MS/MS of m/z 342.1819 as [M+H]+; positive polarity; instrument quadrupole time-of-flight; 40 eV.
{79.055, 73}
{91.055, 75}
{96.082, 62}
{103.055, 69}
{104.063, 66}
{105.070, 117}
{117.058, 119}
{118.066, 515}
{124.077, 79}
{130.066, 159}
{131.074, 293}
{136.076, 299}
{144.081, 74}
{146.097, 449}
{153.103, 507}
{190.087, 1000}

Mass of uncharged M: 341.1739
Formulas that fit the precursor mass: C19H23N3O3 (+2.0 ppm), C9H24FN9O2S (-3.4 ppm), C14H29FNO5P (-6.2 ppm); 42 CHNOPSFCl formulas within 10 ppm
Chemical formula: C19H23N3O3
Are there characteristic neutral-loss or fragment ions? 91.055 = benzyl/tropylium
Suggested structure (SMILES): CC(NCc1noc2c1CCCC2)c1cccc(N2CCOC2=O)c1
